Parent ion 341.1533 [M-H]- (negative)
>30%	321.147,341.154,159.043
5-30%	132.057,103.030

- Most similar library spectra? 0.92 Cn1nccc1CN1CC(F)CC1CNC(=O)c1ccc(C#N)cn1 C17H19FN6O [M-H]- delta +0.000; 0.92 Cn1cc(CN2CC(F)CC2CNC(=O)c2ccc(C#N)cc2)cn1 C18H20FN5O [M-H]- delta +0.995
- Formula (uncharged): C17H19FN6O
- Sum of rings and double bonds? 11
- Detected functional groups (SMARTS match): amide, tertiary amine, nitrile, pyridine, pyrrolidine, imidazole
- Give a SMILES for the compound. Cn1ccnc1CN1CC(F)CC1CNC(=O)c1ccc(C#N)cn1
- MS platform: Bruker timsTOF Pro 2
- Collision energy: 20 eV
- Collision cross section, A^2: 182.1
